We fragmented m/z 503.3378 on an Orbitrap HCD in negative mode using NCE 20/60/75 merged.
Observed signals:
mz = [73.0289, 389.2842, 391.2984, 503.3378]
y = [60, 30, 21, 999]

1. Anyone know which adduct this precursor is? [M-H]-
2. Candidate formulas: C30H48O6 (0.0 ppm), C29H43F3N4 (+2.2 ppm), C24H44N10S (-4.0 ppm), C26H47F3N4S (-4.5 ppm); 37 CHNOPSFCl formulas within 5 ppm
3. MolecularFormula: C30H48O6
4. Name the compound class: Lipids and lipid-like molecules > Prenol lipids > Triterpenoids
5. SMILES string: CC1(C)CCC2(C(=O)O)CCC3(C)C(=CCC4C5(C)CC(O)C(O)C(C)(CO)C5C(O)CC43C)C2C1
6. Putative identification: Terminolic acid
7. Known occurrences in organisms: Centella asiatica, Siphoneugena densiflora, Terminalia macroptera and 3 more
